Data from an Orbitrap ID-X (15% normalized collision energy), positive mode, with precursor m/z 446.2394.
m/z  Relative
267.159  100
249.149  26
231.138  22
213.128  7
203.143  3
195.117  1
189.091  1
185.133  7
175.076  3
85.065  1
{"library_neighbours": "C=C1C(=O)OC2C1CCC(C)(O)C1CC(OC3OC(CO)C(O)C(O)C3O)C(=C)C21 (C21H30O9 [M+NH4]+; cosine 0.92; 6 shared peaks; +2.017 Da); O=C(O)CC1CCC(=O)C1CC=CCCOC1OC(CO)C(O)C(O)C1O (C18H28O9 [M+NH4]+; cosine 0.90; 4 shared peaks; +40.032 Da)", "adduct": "[M+NH4]+", "formula": "C21H32O9", "class": "Lipids and lipid-like molecules > Prenol lipids > Terpene lactones", "smiles": "C=C1C(=O)OC2CC(C)=C(C(C)CCCOC3OC(CO)C(O)C(O)C3O)C(O)C12"}
